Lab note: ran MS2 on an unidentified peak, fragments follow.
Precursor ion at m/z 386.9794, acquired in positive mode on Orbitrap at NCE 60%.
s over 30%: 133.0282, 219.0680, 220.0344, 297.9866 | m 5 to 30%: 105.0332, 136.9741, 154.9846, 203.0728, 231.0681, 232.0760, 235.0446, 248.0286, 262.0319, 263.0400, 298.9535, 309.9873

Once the [M+H]+ adduct is accounted for, M = 386.9794 - 1.0073 = 385.9721 Da.
The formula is C17H11BrN2O2S (-0.9 ppm, RDBE 13).
Candidate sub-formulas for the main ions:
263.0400 C16H9NOS+, loss of CH3BrNO
262.0319 C16H8NOS+, loss of CH4BrNO
133.0282 C8H5O2+, loss of C9H7BrN2S
105.0332 C7H5O+, loss of C10H7BrN2OS; benzoyl
Substructure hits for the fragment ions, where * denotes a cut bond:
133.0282 *C1OC(=O)c2ccccc21
105.0332 *C(=O)c1ccccc1*
Everything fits 3-{[4-(3-bromophenyl)-1,3-thiazol-2-yl]amino}-2-benzofuran-1(3H)-one, C17H11BrN2O2S, SMILES O=C1OC(Nc2nc(-c3cccc(Br)c3)cs2)c2ccccc21.
What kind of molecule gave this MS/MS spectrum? Benzofuranones
